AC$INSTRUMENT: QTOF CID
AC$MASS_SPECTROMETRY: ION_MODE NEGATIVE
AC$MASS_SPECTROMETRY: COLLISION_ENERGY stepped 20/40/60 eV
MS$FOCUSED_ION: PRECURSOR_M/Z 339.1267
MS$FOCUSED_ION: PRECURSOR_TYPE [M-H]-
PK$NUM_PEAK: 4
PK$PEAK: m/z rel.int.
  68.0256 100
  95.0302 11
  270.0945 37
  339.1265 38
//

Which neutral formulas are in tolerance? C15H26F2O2S2 (-0.7 ppm), C18H17FN4O2 (+1.2 ppm), C17H21FO6 (+5.2 ppm); 59 CHNOPSFCl formulas within 10 ppm. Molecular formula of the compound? C18H17FN4O2. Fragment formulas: 270.0945 C16H13FNO2-, 95.0302 C6H4F-, 68.0256 C2H2N3-. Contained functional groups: amide, methoxy, benzene ring, aryl fluoride. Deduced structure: COc1ccc(F)cc1C(=O)NC(Cn1cncn1)c1ccccc1.
